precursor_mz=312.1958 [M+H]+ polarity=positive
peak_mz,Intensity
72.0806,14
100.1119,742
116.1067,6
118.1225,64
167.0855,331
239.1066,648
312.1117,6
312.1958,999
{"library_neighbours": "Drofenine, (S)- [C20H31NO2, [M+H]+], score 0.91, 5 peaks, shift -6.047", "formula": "C20H25NO2", "precursor_ion": "C20H26NO2+", "fragments": "239.1066 C16H15O2+, 167.0855 C13H11+, 118.1225 C6H16NO+, 100.1119 C6H14N+", "groups": "ester, tertiary amine, benzene ring", "smiles": "CCN(CC)CCOC(=O)C(c1ccccc1)c1ccccc1", "name": "adiphenine", "instrument": "Orbitrap ID-X", "collision_energy": "NCE 20"}
